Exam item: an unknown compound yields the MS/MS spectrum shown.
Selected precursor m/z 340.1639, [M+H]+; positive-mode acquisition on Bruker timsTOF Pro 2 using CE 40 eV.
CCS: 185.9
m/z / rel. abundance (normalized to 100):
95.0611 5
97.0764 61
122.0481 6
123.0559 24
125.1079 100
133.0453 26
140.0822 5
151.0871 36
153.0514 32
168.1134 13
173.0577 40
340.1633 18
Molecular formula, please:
C17H20F3N3O
Please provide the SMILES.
CCn1nc(C)c(C(=O)NC(C)c2ccc(C(F)(F)F)cc2)c1C
Q: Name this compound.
1-ethyl-3,5-dimethyl-N-{1-[4-(trifluoromethyl)phenyl]ethyl}-1H-pyrazole-4-carboxamide
